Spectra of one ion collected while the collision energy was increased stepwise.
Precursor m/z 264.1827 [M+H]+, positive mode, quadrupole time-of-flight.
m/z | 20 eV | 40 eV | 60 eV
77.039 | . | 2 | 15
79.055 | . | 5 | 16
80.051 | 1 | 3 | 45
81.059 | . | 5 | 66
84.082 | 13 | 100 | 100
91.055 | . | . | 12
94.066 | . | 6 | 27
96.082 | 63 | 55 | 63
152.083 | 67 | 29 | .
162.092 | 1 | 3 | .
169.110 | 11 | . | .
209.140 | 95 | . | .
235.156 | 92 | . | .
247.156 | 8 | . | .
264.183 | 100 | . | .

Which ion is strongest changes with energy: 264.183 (C13H22N5O+) at the low end, 84.082 (C5H10N+) at the high end.
1. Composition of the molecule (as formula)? C13H21N5O
2. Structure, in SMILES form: CCc1c(C(=O)NC2CC3(C2)CC3N)nnn1CC
3. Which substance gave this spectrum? N-{1-aminospiro[2.3]hexan-5-yl}-1,5-diethyl-1H-1,2,3-triazole-4-carboxamide
